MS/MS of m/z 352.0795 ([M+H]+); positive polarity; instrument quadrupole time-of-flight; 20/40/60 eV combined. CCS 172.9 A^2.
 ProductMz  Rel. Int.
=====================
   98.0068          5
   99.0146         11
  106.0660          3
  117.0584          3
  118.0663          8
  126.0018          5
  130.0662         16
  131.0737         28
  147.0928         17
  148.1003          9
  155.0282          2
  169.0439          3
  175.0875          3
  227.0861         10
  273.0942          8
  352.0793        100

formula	C15H17N3O3S2
precursor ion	C15H18N3O3S2+
fragments	273.0942 C14H15N3OS+, 227.0861 C10H15N2O2S+, 148.1003 C9H12N2+, 147.0928 C9H11N2+, 131.0737 C9H9N+, 130.0662 C9H8N+, 118.0663 C8H8N+, 99.0146 C4H5NS+
groups	amide, aniline nitrogen, sulfonamide, benzene ring, thiazole
smiles	CS(=O)(=O)N1CCN(C(=O)Cc2cncs2)Cc2ccccc21
